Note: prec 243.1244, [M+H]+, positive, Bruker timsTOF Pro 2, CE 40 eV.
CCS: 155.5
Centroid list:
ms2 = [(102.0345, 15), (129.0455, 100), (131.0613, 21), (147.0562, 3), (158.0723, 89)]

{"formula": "C13H14N4O", "smiles": "O=C(CNc1cnc2ccccc2n1)NC1CC1"}
